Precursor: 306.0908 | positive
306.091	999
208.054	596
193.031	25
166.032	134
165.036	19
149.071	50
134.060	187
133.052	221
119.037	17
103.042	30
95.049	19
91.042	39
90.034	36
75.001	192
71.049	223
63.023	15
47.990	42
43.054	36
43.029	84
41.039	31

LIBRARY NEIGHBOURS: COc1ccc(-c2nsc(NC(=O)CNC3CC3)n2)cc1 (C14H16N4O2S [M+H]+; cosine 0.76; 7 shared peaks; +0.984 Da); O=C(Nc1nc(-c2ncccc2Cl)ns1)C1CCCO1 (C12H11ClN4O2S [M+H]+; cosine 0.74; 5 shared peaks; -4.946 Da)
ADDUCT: [M+H]+
NEUTRAL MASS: 305.0834
FORMULA: C14H15N3O3S
FRAGMENTS: 208.054 C9H10N3OS+; 71.049 C4H7O+; 43.054 C3H7+
SMILES: COc1ccc(-c2nnc(NC(=O)C3CCCO3)s2)cc1
INSTRUMENT: Orbitrap ID-X, MSn scans merged into one pseudo-MS2
COLLISION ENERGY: NCE 15/20/30/40/60 merged
